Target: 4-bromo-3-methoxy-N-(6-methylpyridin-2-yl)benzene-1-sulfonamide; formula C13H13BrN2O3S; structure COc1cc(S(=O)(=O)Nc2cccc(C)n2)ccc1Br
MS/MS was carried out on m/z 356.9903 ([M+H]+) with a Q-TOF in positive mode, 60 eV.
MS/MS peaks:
Major (over 30%): 80.049; 81.057; 108.068. Moderate (5 to 30%): 78.046; 154.949; 169.936; 197.072.
Collision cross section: 171.6
